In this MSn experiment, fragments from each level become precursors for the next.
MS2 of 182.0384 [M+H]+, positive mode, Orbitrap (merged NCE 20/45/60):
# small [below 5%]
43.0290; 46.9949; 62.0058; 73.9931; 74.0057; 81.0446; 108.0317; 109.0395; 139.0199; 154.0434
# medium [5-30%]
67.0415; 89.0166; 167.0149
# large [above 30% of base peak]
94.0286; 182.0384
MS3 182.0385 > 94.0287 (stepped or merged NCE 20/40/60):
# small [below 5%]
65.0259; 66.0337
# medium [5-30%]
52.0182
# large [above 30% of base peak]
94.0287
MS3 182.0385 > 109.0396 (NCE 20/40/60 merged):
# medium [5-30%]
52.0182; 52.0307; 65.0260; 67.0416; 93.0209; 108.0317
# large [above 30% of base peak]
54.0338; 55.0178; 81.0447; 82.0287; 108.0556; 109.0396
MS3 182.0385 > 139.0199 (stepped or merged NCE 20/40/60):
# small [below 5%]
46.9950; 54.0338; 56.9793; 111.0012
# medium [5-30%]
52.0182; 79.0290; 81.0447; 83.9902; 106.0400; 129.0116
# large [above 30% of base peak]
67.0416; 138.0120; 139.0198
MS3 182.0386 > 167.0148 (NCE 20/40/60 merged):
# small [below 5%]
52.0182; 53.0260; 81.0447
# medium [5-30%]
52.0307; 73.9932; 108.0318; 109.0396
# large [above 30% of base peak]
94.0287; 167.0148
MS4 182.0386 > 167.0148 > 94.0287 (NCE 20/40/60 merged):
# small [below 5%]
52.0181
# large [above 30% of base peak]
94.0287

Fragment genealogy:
C7H8N3OS+ -(C2H3O)-> C5H5N3S+
C7H8N3OS+ -(CH3)-> C6H5N3OS+
Question: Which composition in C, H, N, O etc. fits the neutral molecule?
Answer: C7H7N3OS
Question: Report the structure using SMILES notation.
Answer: CSc1n[nH]c(-c2ccco2)n1
